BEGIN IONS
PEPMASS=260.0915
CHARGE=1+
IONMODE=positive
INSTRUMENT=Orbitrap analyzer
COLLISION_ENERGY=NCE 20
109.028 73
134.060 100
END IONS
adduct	[M+H]+
formula	C14H13NO4
precursor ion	C14H14NO4+
fragments	134.060 C8H8NO+, 109.028 C6H5O2+
smiles	Cc1cccc(C(=O)O)c1NC(=O)c1ccoc1C
